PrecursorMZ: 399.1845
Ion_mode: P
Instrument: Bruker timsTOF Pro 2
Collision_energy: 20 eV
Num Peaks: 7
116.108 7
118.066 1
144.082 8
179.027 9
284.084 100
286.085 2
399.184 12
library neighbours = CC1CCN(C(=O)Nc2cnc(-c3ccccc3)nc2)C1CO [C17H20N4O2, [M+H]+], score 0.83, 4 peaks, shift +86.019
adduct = [M+H]+
formula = C23H27ClN2O2
smiles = c1ccc(NCC2=Cc3cc(Cl)ccc3OC2)c(CN2CCC(CO)CC2)c1
